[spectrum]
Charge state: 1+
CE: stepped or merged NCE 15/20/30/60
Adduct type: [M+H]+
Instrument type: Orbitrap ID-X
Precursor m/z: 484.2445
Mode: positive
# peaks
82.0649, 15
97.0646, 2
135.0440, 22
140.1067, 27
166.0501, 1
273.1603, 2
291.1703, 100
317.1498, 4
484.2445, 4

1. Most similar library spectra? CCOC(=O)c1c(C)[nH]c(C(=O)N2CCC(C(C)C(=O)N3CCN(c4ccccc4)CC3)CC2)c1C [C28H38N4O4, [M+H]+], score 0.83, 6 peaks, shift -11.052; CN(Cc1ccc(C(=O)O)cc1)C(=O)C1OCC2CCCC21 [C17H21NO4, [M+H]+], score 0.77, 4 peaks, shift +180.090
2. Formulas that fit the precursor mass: C26H33N3O6 (+0.6 ppm), C14H36F3N9O2S2 (-2.7 ppm), C24H38NO7P (-2.8 ppm), C16H34FN9O5S (-3.2 ppm); 84 CHNOPSFCl formulas within 5 ppm
3. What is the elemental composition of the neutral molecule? C26H33N3O6
4. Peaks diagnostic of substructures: 135.0440 = methylenedioxybenzyl or methoxybenzoyl
5. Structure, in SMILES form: CCOC(=O)c1c(C)[nH]c(C(=O)N2CCC(C(C)C(=O)NCc3ccc4c(c3)OCO4)CC2)c1C
